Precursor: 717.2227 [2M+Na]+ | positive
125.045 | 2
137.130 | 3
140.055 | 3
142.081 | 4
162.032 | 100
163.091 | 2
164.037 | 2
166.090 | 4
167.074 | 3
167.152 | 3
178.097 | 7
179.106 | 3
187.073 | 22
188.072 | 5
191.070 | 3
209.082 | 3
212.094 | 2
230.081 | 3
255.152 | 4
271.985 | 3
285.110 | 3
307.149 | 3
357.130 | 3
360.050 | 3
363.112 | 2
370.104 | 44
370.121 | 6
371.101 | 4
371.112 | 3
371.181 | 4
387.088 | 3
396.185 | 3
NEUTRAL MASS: 347.1169
FORMULA: C18H18FNO5
FRAGMENTS: 187.073 C10H12NaO2+, 162.032 C7H6FNNaO+
GROUPS: carboxylic acid, amide, methoxy, benzene ring, aryl fluoride
SMILES: COc1ccc(C(CC(=O)O)NC(=O)c2cccc(F)c2)cc1OC
INSTRUMENT: Bruker timsTOF Pro 2
COLLISION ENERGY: 60 eV
CCS: 266.0
